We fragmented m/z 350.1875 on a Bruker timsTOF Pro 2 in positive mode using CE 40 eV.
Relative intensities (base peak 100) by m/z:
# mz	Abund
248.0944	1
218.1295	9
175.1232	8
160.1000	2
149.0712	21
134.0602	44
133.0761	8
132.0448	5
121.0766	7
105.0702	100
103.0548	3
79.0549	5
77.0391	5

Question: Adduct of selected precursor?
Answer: [M+H]+
Question: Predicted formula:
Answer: C21H23N3O2
Question: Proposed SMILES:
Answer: Cc1ccc(CC(=O)Nc2c(C)cccc2-c2nc(C(C)C)no2)cc1
